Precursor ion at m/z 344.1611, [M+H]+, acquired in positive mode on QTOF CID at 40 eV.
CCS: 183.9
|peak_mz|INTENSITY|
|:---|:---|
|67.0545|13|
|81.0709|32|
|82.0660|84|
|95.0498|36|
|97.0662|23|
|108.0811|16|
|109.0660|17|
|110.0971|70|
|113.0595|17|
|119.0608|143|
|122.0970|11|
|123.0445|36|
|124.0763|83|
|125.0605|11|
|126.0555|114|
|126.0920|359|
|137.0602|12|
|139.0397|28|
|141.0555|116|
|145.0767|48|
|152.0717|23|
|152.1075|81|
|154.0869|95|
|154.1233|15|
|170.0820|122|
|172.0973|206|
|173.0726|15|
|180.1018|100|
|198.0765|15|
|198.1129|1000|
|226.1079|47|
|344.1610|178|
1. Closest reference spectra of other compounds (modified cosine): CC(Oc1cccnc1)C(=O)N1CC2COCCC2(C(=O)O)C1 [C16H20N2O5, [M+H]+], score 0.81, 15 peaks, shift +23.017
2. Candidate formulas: C18H21N3O4 (+1.8 ppm), C17H26ClNO4 (-3.5 ppm), C13H22ClN7O2 (+4.3 ppm), C13H30ClN3OS2 (+5.7 ppm); 50 CHNOPSFCl formulas within 10 ppm
3. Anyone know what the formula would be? C18H21N3O4
4. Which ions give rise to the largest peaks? 198.1129 C10H16NO3+, 172.0973 C8H14NO3+, 126.0920 C7H12NO+
5. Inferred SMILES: CC(C(=O)N1CC2COCCC2(C(=O)O)C1)n1cnc2ccccc21
